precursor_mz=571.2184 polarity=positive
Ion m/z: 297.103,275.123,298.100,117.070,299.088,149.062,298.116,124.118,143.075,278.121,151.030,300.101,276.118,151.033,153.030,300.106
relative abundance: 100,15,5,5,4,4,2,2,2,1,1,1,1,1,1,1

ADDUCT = [2M+Na]+
FORMULA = C15H18N2OS
SMILES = C1CCCCC12CCN(C(=O)c1sccc1C#N)C2
INSTRUMENT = Bruker timsTOF Pro 2
COLLISION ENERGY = 60 eV
CCS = 245.6
